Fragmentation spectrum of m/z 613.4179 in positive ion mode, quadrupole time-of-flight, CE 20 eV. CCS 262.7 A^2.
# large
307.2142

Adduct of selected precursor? [2M+H]+. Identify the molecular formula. C16H26N4O2. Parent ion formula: C32H53N8O4+. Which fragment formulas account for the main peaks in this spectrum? 307.2142 C16H27N4O2+.
